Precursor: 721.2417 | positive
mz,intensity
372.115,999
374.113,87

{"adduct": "[2M+Na]+", "neutral_mass": "349.1260", "formula": "C17H20FN3O2S", "fragments": "372.115 C17H20FN3NaO2S+", "instrument": "Bruker timsTOF Pro 2", "collision_energy": "20 eV", "ccs": "272.5"}
